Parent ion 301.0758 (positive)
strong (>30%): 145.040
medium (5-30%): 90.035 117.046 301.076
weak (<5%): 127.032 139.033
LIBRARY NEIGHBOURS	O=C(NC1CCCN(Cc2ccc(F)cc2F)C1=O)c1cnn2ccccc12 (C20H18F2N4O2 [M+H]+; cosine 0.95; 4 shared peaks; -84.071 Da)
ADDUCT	[M+H]+
FORMULA	C14H12N4O2S
PRECURSOR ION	C14H13N4O2S+
SMILES	O=C(Nc1nc2c(s1)COCC2)c1cccc2cn[nH]c12
INSTRUMENT	Bruker timsTOF Pro 2
COLLISION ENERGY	stepped 20/40/60 eV
CCS	169.6
